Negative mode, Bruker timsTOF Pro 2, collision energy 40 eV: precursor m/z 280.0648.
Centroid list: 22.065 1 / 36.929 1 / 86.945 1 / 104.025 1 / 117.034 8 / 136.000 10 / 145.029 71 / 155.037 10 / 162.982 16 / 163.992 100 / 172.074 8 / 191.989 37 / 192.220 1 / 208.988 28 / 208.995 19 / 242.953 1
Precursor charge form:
[M-H]-
Candidate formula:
C13H15NO4S
Output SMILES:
CC(C)CNS(=O)(=O)c1ccc2oc(=O)ccc2c1
